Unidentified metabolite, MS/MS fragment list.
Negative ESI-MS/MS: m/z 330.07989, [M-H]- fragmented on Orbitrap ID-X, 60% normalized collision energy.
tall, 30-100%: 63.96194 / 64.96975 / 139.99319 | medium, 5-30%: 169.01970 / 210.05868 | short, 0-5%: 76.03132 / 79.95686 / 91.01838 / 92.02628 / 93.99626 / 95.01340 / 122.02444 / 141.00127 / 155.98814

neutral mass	331.0878
precursor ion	C17H16NO4S-
fragments	210.05868 C10H12NO2S-, 169.01970 C7H7NO2S-, 139.99319 C6H4O2S-, 64.96975 HO2S-, 63.96194 O2S-
formula	C17H17NO4S
rdbe	10
groups	carboxylic acid; sulfonamide; benzene ring
smiles	CN(C1CCc2ccccc21)S(=O)(=O)c1ccc(C(=O)O)cc1
